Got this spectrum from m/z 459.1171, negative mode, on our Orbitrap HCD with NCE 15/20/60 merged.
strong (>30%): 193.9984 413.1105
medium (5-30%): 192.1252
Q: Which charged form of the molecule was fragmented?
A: [M+HCOO]-
Q: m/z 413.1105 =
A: C17H17ClF3N6O-
Q: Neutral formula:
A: C17H18ClF3N6O
Q: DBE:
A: 10
Q: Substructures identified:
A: tertiary amine, aniline nitrogen, urea, benzene ring, piperazine, pyrimidine, trifluoromethyl
Q: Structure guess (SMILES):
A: CN1CCN(c2ncc(NC(=O)Nc3ccc(Cl)c(C(F)(F)F)c3)cn2)CC1
